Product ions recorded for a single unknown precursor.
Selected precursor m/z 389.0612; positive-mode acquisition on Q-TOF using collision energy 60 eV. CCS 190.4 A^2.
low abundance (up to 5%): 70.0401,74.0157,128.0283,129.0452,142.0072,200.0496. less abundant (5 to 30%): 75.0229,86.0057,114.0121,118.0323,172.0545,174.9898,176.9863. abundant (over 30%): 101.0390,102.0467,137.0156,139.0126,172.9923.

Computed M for [M+H]+: 389.0612 - 1.0073 = 388.0539
Formula: C15H18Cl2N4O2S, +3.0 ppm, RDBE 8 (one of 218 candidates at 10 ppm).
Assigned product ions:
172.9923 C8H7Cl2+, loss of C7H12N4O2S
137.0156 C8H6Cl+, loss of C7H13ClN4O2S
114.0121 C3H4N3S+, loss of C12H15Cl2NO2
102.0467 C8H6+, loss of C7H13Cl2N4O2S
101.0390 C8H5+, loss of C7H14Cl2N4O2S
Explained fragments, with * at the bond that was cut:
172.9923 *C(C)c1ccc(Cl)cc1Cl
This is N-[1-(2,4-dichlorophenyl)ethyl]-2-{[4-(2-methoxyethyl)-4H-1,2,4-triazol-3-yl]sulfanyl}acetamide (C15H18Cl2N4O2S): COCCn1cnnc1SCC(=O)NC(C)c1ccc(Cl)cc1Cl
